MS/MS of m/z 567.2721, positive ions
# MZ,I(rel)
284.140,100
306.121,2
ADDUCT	[2M+H]+
NEUTRAL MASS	283.1321
FORMULA	C16H17N3O2
INSTRUMENT	Bruker timsTOF Pro 2
COLLISION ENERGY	20 eV
CCS	230.4
